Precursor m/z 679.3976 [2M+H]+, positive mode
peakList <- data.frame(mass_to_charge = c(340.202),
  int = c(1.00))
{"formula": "C20H25N3O2", "instrument": "Bruker timsTOF Pro 2", "collision_energy": "40 eV", "ccs": "252.7"}
